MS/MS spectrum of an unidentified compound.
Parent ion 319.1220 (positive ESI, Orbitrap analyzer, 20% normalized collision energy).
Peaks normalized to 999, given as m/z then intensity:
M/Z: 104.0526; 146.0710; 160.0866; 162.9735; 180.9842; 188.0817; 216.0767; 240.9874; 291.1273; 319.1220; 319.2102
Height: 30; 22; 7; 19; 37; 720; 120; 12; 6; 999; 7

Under [M+H]+, neutral M equals 319.1220 - 1.0073 = 318.1147 Da.
28 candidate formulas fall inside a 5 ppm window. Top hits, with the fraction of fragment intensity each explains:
C15H18N4O2S -1.0 ppm, 93%
C10H19ClN8S +1.7 ppm, 80%
C7H20ClFN8OS -1.9 ppm, 93%
C8H21ClFN6O2P +3.5 ppm, 75%
Parsimony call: C15H18N4O2S (-1.0 ppm, RDBE 9) beats C7H20ClFN8OS, which covers the fragments equally but needs more heteroatom kinds.
Main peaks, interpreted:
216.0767 C11H10N3O2+, loss of C4H9NS
188.0817 C10H10N3O+, loss of C5H9NOS
104.0526 C4H10NS+, loss of C11H9N3O2
Taken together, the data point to 2-[2-(Thiomorpholine-4-carbonyl)morpholin-4-yl]pyridine-3-carbonitrile (C15H18N4O2S; N#Cc1cccnc1N1CCOC(C(=O)N2CCSCC2)C1).
